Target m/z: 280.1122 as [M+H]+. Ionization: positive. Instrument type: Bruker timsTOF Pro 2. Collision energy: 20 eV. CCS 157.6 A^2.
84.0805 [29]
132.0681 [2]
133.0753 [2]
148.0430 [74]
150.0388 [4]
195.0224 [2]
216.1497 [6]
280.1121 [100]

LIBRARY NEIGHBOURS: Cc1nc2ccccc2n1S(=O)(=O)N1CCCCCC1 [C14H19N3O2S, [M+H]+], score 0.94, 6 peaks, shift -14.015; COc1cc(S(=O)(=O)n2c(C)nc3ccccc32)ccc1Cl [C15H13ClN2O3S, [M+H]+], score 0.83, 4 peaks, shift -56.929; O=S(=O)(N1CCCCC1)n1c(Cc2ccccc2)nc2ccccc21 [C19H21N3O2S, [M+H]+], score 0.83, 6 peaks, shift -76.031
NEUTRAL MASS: 279.1041
CANDIDATE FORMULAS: C11H11F2N7 (+1.9 ppm), C13H17N3O2S (+2.8 ppm), C11H22NO3PS (-3.1 ppm), C10H16ClF2N5 (-4.7 ppm), C7H17ClF3N5O (-8.8 ppm); 24 CHNOPSFCl formulas within 10 ppm
FORMULA: C13H17N3O2S
FRAGMENTS: 148.0430 C5H10NO2S+, 84.0805 C5H10N+
DIAGNOSTIC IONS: 84.0805 = tetrahydropyridinium (piperidine type)
SMILES: C1CCCN(S(=O)(=O)n2c(C)nc3ccccc32)C1
